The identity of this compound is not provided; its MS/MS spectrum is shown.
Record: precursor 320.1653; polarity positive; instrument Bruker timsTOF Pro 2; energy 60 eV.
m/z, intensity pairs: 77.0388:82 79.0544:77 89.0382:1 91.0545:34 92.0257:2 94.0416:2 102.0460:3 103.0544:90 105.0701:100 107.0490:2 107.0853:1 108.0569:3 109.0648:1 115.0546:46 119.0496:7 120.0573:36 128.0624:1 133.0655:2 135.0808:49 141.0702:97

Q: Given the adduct [M+H]+, what is the neutral mass? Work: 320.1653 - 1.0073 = 319.1580 Da.
Entry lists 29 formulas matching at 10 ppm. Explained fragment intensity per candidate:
C18H22FNO3 -1.1 ppm, 99%
C21H21NO2 +2.5 ppm, 99%
C16H22ClN5 +5.2 ppm, 84%
C14H18FN7O +7.3 ppm, 100%
C18H25NO2S -8.1 ppm, 99%
Rather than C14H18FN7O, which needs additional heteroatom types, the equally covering C21H21NO2 is selected (+2.5 ppm, RDBE 12).
Peak-by-peak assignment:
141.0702 C11H9+, loss of C10H13NO2
135.0808 C9H11O+, loss of C12H11NO
115.0546 C9H7+, loss of C12H15NO2
105.0701 C8H9+, loss of C13H13NO2
103.0544 C8H7+, loss of C13H15NO2
79.0544 C6H7+, loss of C15H15NO2
77.0388 C6H5+, loss of C15H17NO2; phenyl
Which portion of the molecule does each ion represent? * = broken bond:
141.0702 *Cc1ccc2ccccc2c1
135.0808 *CCc1ccc(OC)cc1
105.0701 *CCc1ccc(*)cc1
103.0544 *CCc1ccc(*)cc1
Identified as COc1ccc(CCNC(=O)Cc2ccc3ccccc3c2)cc1 (molecular formula C21H21NO2).
